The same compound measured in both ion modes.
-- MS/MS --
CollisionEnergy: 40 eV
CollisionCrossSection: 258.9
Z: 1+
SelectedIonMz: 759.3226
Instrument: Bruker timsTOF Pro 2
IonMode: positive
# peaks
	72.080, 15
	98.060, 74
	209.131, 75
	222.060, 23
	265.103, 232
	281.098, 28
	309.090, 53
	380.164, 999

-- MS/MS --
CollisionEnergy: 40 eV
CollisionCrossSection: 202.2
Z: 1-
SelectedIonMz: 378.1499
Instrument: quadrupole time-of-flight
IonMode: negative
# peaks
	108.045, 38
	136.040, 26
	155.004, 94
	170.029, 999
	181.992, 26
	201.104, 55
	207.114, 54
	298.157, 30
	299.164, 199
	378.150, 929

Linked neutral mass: 379.1577 from 759.3226 as [2M+H]+, 379.1572 from 378.1499 as [M-H]-
Molecular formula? C18H25N3O4S
What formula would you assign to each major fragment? from the [M-H]- precursor, 299.164 C17H21N3O2-, 207.114 C11H15N2O2-, 201.104 C12H13N2O-, 170.029 C7H8NO2S-, 155.004 C6H5NO2S-
Candidate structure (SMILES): CS(=O)(=O)c1cccc(NC(=O)C2CCN(C(=O)N3CCCC3)CC2)c1
